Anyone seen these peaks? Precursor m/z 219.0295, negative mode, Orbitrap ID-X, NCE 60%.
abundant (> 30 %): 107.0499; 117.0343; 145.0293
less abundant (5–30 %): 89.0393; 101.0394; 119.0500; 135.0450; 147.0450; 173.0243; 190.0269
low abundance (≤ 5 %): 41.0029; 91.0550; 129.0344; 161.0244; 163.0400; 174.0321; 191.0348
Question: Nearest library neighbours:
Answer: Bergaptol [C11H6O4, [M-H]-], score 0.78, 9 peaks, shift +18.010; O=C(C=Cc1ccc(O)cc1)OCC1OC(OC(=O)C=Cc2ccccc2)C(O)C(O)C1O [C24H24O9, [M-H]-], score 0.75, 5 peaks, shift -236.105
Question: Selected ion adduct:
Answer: [M-H]-
Question: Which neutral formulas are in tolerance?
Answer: C11H8O5 (-1.8 ppm), C6H9ClN4O3 (+2.1 ppm), C4H11ClF2N4S (+3.1 ppm), C6H8F4O4 (+4.1 ppm); 7 CHNOPSFCl formulas within 5 ppm
Question: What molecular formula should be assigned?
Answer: C11H8O5
Question: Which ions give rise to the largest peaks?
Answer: 191.0348 C10H7O4-; 174.0321 C10H6O3-; 173.0243 C10H5O3-
Question: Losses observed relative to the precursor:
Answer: CO (carbon monoxide) to 191.0348
Question: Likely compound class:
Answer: Tropolones
Question: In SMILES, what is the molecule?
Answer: c12cccc(=O)c(O)c1c(O)c(O)c(O)c2
Question: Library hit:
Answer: Purpurogalline
